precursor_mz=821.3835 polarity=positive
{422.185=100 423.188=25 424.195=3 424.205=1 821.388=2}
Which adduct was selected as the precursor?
[2M+Na]+
Formula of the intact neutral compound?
C22H26FN3O3
Formula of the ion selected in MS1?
C44H52F2N6NaO6+
MS2 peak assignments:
422.185 C22H26FN3NaO3+
Instrument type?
Bruker timsTOF Pro 2
Collision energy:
20 eV
CCS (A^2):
282.8
